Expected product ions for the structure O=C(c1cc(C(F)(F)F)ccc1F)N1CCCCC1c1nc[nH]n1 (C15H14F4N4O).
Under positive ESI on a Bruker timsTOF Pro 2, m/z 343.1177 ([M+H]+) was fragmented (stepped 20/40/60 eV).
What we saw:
84.0814;0.09 | 108.0561;0.04 | 124.0875;0.03 | 136.0873;0.22 | 163.0169;0.34 | 191.0123;1.00 | 274.0856;0.06 | 343.1184;0.68
CCS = 176.4
